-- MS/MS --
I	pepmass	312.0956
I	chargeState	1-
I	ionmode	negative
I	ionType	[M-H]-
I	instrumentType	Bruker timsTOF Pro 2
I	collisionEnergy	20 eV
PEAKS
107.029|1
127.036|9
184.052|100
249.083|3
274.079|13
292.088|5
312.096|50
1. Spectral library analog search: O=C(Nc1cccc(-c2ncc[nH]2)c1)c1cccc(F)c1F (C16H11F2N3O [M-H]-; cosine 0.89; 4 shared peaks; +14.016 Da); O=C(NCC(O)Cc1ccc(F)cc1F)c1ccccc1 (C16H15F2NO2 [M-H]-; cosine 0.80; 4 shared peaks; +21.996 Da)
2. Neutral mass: 313.1027
3. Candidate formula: C17H13F2N3O
4. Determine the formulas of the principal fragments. 274.079 C17H9FN3-; 184.052 C10H6N3O-; 127.036 C7H5F2-
5. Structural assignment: Cc1cc(F)c(C(=O)Nc2ccccc2-c2ncc[nH]2)cc1F
6. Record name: 2,5-difluoro-N-[2-(1H-imidazol-2-yl)phenyl]-4-methylbenzamide
